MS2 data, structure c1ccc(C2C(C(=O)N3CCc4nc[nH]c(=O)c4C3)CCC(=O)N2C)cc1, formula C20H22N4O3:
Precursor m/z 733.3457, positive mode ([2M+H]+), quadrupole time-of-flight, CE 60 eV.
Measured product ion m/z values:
ions:
  117.0702: 4.7
  120.0814: 61.7
  135.0556: 3.7
  143.0497: 23.9
  150.0668: 8.6
  151.0512: 6.0
  157.0654: 11.1
  159.0806: 4.3
  172.1121: 3.9
  178.0614: 61.2
  185.0601: 100.0
  187.0756: 21.7
  188.1073: 4.5
  190.1231: 7.8
  216.1025: 53.8
  218.1177: 5.0
  240.1140: 28.3
  248.1036: 3.2
  336.1356: 9.7
  367.1783: 11.5
